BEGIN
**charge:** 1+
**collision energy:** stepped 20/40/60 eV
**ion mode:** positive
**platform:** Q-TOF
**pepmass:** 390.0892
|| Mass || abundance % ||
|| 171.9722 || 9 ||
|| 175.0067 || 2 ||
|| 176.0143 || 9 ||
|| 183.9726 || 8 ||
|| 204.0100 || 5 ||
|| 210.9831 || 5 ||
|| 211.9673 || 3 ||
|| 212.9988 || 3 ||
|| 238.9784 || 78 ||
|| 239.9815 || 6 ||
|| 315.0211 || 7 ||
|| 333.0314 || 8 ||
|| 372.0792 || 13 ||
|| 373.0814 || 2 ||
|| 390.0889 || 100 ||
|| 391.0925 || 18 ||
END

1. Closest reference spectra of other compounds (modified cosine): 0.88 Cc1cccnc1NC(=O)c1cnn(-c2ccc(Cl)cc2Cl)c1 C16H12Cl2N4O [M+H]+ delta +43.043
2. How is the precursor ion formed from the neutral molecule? [M+H]+
3. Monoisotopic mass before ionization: 389.0810
4. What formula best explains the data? C18H17Cl2N5O
5. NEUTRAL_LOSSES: H2O (water) to 372.0792
6. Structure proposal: CN(C)Cc1ccnc(NC(=O)c2cnn(-c3ccc(Cl)cc3Cl)c2)c1
